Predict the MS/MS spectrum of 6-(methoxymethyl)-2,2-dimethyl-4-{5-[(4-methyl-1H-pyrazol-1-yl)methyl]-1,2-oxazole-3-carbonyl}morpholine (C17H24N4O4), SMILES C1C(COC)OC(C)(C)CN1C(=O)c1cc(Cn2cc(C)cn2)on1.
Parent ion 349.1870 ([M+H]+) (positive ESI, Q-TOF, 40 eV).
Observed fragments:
71.050 25
84.082 25
95.061 76
123.093 25
135.092 26
142.087 15
151.087 100
162.062 31
163.064 16
163.087 16
164.072 42
165.103 16
179.082 55
186.103 15
191.082 59
207.114 31
